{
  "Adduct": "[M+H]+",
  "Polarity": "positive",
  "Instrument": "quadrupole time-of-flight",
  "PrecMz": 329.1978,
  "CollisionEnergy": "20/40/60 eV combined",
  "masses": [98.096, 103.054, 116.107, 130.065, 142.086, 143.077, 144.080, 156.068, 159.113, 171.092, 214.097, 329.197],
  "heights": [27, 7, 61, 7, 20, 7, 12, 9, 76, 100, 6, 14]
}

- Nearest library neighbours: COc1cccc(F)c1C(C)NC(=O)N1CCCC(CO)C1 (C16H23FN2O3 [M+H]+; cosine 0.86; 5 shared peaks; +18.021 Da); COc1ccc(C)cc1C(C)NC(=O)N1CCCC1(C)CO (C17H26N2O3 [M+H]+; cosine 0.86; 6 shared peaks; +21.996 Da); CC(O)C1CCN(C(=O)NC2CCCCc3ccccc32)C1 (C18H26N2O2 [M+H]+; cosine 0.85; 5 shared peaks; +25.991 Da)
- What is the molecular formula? C18H24N4O2
- Peak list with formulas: 171.092 C11H11N2+, 159.113 C7H15N2O2+, 156.068 C10H8N2+, 142.086 C7H12NO2+, 130.065 C9H8N+, 116.107 C6H14NO+, 103.054 C8H7+, 98.096 C6H12N+
- Loss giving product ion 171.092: C7H14N2O2
- Suggested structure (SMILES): CC(NC(=O)N1CCCC(CO)C1)c1cccc(-n2cccn2)c1
